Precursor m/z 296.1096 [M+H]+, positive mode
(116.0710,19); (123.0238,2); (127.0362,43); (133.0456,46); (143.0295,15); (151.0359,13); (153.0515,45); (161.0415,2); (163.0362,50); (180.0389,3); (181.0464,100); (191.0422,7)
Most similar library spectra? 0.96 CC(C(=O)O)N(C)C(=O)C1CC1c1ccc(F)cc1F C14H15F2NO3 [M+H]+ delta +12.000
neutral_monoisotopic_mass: 295.1020
Possible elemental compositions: C10H21N3O3S2 (-0.4 ppm), C15H15F2NO3 (+1.1 ppm), C12H20Cl2FN3 (+1.7 ppm), C12H22ClNO3S (+4.9 ppm); 31 CHNOPSFCl formulas within 10 ppm
State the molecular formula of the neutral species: C15H15F2NO3
Formula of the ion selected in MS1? C15H16F2NO3+
MS2 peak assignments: 181.0464 C10H7F2O+, 163.0362 C10H5F2+, 153.0515 C9H7F2+, 127.0362 C7H5F2+, 116.0710 C5H10NO2+
What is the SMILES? O=C(O)CN(C(=O)C1CC1c1ccc(F)cc1F)C1CC1
Instrument: Bruker timsTOF Pro 2
Energy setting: 20/40/60 eV combined
CCS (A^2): 163.3
